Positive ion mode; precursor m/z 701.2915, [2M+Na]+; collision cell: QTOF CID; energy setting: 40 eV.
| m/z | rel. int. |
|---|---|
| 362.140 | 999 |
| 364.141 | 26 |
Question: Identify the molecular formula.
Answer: C17H25NO4S
Question: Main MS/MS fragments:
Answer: 362.140 C17H25NNaO4S+
